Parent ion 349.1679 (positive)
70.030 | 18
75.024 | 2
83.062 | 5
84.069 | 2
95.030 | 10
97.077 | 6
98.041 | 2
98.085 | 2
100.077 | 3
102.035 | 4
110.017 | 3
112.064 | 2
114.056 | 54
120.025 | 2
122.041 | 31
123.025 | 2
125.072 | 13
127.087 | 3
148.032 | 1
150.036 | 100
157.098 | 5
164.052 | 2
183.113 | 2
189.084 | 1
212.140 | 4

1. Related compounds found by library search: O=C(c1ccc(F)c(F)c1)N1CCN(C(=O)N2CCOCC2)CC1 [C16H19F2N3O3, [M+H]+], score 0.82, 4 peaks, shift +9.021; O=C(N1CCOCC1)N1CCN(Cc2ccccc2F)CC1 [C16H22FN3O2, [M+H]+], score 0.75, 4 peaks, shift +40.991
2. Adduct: [M+H]+
3. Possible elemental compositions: C12H25ClN8S (-1.5 ppm), C17H21FN4O3 (+2.5 ppm), C11H23F3N4O5 (-4.1 ppm), C14H25ClF4N2O (+4.2 ppm), C10H24N10S2 (-5.9 ppm); 58 CHNOPSFCl formulas within 10 ppm
4. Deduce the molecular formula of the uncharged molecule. C17H21FN4O3
5. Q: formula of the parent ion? C17H22FN4O3+
6. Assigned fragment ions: 150.036 C8H5FNO+, 122.041 C7H5FN+, 114.056 C5H8NO2+, 97.077 C5H9N2+, 70.030 C3H4NO+
7. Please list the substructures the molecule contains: tertiary amine, urea, benzene ring, piperazine, morpholine, aryl fluoride
8. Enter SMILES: O=C(N1CCOCC1)N1CCN(Cc2nc3ccc(F)cc3o2)CC1
9. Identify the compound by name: 6-fluoro-2-{[4-(morpholine-4-carbonyl)piperazin-1-yl]methyl}-1,3-benzoxazole
10. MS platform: Bruker timsTOF Pro 2
11. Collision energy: 60 eV
12. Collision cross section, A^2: 182.8
